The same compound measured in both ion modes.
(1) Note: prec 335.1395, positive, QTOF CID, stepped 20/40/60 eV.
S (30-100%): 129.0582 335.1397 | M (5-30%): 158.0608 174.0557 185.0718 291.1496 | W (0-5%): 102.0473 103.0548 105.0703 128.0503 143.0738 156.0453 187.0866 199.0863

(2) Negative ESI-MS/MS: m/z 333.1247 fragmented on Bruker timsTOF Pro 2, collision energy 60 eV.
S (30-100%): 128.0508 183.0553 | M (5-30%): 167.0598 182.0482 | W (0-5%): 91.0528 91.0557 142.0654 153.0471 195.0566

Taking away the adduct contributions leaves 334.1322 from 335.1395 as [M+H]+, 334.1320 from 333.1247 as [M-H]-.
{"formula": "C20H18N2O3", "fragments": "from the [M-H]- precursor, 195.0566 C12H7N2O-, 183.0553 C11H7N2O-, 182.0482 C11H6N2O-, 167.0598 C11H7N2-, 128.0508 C9H6N-", "smiles": "O=C(O)CN(CCc1ccccc1)C(=O)c1cccc2cnccc12", "name": "2-[1-(isoquinolin-5-yl)-N-(2-phenylethyl)formamido]acetic acid"}
